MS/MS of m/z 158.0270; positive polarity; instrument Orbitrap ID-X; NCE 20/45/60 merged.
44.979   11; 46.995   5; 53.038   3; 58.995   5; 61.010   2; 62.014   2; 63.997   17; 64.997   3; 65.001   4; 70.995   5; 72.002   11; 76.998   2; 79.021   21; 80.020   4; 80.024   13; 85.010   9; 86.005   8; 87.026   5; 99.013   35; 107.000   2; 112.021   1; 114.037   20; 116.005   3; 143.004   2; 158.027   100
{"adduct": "[M+H]+", "formula": "C6H7NO2S", "smiles": "CCc1ncsc1C(=O)O"}
